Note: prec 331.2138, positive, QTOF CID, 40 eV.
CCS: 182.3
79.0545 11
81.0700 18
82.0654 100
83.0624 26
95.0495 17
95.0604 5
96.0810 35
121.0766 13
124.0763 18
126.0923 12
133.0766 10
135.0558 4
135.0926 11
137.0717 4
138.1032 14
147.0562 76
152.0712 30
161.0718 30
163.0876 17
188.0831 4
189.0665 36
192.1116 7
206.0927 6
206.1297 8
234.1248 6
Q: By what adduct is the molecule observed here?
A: [M+H]+
Q: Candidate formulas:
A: C16H31N2O3P (-2.1 ppm), C18H26N4O2 (+2.9 ppm), C12H28F2N4O4 (-4.1 ppm), C15H30N4O2S (-7.3 ppm), C13H24F2N8 (-8.1 ppm); 19 CHNOPSFCl formulas within 10 ppm
Q: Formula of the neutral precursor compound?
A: C18H26N4O2
Q: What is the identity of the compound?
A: (5S,6S)-1-ethyl-5-(4-methyl-1,2,3,6-tetrahydropyridine-1-carbonyl)-6-(1-methyl-1H-pyrazol-5-yl)piperidin-2-one
Q: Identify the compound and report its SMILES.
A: CCN1C(=O)CCC(C(=O)N2CC=C(C)CC2)C1c1ccnn1C
